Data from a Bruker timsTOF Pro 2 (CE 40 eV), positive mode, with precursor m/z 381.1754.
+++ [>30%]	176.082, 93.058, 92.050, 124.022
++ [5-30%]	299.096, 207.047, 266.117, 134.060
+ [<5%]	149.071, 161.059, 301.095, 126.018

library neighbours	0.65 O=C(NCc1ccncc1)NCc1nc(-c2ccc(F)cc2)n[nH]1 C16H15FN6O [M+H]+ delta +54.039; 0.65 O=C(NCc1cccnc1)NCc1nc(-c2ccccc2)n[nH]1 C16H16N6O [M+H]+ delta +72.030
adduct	[M+H]+
candidate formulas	C16H19F3N8 (-0.9 ppm), C21H24N4OS (+2.7 ppm), C13H20F4N8O (-3.9 ppm), C22H25N2O2P (+7.3 ppm), C15H29ClN4O3S (+8.5 ppm); 89 CHNOPSFCl formulas within 10 ppm
formula	C21H24N4OS
fragments	299.096 C15H15N4OS+; 176.082 C9H10N3O+; 124.022 C6H6NS+; 93.058 C6H7N+; 92.050 C6H6N+
smiles	COc1ccc(-c2nnc(SCc3cccnc3)n2C2CCCCC2)cc1
name	3-({[4-cyclohexyl-5-(4-methoxyphenyl)-4H-1,2,4-triazol-3-yl]sulfanyl}methyl)pyridine
